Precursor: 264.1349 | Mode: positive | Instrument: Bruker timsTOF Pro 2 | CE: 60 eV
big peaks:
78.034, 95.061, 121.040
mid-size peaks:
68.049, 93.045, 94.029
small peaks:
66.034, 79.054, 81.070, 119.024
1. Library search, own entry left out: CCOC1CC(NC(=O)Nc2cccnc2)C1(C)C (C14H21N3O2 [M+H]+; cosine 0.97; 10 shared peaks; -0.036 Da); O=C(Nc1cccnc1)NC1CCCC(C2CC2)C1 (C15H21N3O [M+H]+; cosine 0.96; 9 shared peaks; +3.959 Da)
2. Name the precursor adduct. [M+H]+
3. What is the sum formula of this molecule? C13H17N3O3
4. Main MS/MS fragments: 121.040 C6H5N2O+, 95.061 C5H7N2+, 94.029 C5H4NO+, 93.045 C5H5N2+, 81.070 C6H9+, 78.034 C5H4N+, 68.049 C4H6N+, 66.034 C4H4N+
5. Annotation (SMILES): O=C(Nc1cccnc1)NC1CCC(C(=O)O)CC1
